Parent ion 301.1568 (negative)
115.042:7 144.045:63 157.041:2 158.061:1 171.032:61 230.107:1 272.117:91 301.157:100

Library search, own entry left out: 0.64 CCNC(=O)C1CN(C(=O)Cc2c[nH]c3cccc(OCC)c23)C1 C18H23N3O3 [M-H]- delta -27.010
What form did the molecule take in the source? [M-H]-
Formulas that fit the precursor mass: C15H27O4P (-2.1 ppm), C17H22N2O3 (+3.4 ppm), C15H24F2N2S (+4.1 ppm), C13H26F3O2P (+6.0 ppm); 23 CHNOPSFCl formulas within 10 ppm
Give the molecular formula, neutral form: C17H22N2O3
Interpreted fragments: 272.117 C15H16N2O3-; 171.032 C10H5NO2-; 144.045 C9H6NO-
Give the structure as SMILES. C(C(=O)N1CCOC(C)C1)c1c[nH]c2cccc(OCC)c12
Instrument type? Bruker timsTOF Pro 2
Collision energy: stepped 20/40/60 eV
Collision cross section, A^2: 168.5
